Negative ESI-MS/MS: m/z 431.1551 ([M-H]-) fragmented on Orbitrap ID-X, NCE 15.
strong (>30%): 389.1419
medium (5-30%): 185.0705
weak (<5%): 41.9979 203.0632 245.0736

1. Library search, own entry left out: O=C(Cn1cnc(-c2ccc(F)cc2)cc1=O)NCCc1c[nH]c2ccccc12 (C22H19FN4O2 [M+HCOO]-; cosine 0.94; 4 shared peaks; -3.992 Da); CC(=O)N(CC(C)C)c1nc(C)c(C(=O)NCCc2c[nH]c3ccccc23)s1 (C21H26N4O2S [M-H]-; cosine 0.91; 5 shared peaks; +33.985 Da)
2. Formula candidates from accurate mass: C24H24N4O2S (+0.9 ppm), C17H30F2O8S (-1.3 ppm), C14H30FN4O6PS (+3.7 ppm), C13H26F2N6O6S (+4.9 ppm); 102 CHNOPSFCl formulas within 5 ppm
3. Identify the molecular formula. C24H24N4O2S
4. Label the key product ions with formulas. 41.9979 CNO-
5. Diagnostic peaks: 41.9979 = cyanate
6. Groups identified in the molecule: amide; benzene ring; indole; thiazole
7. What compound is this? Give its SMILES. O=C(C)N(Cc1ccccc1)c1nc(C)c(C(=O)NCCc2c[nH]c3ccccc23)s1
